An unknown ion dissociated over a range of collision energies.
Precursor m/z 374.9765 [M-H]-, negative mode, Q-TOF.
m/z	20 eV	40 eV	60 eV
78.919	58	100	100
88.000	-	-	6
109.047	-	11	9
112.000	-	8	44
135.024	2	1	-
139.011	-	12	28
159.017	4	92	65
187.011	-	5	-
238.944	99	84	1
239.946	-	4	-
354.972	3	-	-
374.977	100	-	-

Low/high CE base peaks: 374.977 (C14H8BrF4N2O-) / 78.919 (Br-).
Formula: C14H9BrF4N2O
Name: N-[3-bromo-5-(trifluoromethyl)pyridin-2-yl]-2-(2-fluorophenyl)acetamide
Smiles: O=C(Cc1ccccc1F)Nc1ncc(C(F)(F)F)cc1Br
